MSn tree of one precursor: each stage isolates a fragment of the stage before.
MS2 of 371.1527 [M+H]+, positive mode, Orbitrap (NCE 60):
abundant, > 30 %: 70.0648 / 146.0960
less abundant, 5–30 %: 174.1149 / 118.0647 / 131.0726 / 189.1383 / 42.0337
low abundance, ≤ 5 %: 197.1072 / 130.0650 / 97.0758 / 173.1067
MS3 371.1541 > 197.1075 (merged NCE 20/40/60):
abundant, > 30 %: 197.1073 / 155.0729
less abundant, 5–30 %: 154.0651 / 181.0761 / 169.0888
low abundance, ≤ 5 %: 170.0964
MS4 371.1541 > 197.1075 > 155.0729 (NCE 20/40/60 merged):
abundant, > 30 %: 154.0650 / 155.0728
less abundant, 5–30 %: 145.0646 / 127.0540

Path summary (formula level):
C19H23N4O2S+ -(C6H10N2O2S)-> C13H13N2+ -(C2H4N)-> C11H9N+
- Molecular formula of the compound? C19H22N4O2S
- Proposed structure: C1CN(CC2=NS(=O)(=O)c3ccccc3N2)CCN1c1ccccc1C
